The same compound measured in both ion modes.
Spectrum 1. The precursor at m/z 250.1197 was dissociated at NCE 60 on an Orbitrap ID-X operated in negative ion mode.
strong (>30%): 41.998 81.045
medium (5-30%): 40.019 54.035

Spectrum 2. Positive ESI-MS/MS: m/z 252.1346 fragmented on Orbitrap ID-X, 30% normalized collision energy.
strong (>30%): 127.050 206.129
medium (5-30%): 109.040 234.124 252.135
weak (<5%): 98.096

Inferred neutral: 251.1270 from 250.1197 as [M-H]-, 251.1273 from 252.1346 as [M+H]+
1. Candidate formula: C12H17N3O3
2. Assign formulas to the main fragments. from the [M-H]- precursor, 81.045 C4H5N2-, 54.035 C3H4N-, 41.998 CNO-, 40.019 C2H2N-
3. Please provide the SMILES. c1(C(=O)N2CCCC(C)(C(=O)O)C2)cn(C)cn1
